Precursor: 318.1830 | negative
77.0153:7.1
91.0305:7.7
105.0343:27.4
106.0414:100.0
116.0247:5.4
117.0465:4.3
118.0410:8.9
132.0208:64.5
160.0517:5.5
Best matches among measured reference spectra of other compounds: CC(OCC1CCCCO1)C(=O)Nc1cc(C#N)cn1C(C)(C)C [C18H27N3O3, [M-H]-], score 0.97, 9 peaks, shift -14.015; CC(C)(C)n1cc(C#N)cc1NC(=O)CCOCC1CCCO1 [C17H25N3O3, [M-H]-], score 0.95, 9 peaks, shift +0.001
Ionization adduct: [M-H]-
Empirical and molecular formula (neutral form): C17H25N3O3
Exercise: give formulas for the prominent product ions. 160.0517 C8H6N3O-, 132.0208 C6H2N3O-, 118.0410 C6H4N3-, 116.0247 C6H2N3-, 106.0414 C5H4N3-, 91.0305 C5H3N2-
Structure, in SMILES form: CC(OCC1CCCO1)C(=O)Nc1cc(C#N)cn1C(C)(C)C
Which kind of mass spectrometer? Bruker timsTOF Pro 2
Energy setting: 60 eV
CCS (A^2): 183.1
